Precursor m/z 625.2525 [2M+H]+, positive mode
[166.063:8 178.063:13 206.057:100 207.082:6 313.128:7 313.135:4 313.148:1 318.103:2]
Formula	C16H16N4O3
Fragments	313.128 C16H17N4O3+; 206.057 C9H8N3O3+; 178.063 C8H8N3O2+
Smiles	CCn1cc(C#N)c(=O)n(CC(=O)Nc2ccc(C)cc2)c1=O
Instrument	Bruker timsTOF Pro 2
Collision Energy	40 eV
Ccs	239.4
